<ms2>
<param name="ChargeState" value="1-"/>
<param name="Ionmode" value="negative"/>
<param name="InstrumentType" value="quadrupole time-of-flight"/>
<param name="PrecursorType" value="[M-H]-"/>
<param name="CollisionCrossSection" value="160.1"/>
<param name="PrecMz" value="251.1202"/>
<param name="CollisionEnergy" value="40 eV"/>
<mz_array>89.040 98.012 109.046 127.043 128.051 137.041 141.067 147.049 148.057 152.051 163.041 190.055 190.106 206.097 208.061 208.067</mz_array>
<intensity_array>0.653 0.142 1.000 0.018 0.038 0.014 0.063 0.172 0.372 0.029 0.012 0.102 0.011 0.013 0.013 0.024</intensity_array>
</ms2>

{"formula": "C13H17FN2O2", "smiles": "Cc1cc(F)cc(C(=O)NC(C(N)=O)C(C)C)c1"}
